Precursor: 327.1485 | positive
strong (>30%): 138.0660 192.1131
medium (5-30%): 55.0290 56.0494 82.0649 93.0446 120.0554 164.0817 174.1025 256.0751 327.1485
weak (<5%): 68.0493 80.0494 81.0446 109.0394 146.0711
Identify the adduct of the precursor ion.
[M+H]+
State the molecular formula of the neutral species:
C14H22N4O3S
Which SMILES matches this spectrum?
O=S(=O)(C1CCN(c2nccc(CO)n2)CC1)N1CCCC1
Which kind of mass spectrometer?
Orbitrap ID-X, MSn scans merged into one pseudo-MS2
Collision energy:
merged NCE 20/30/40/60
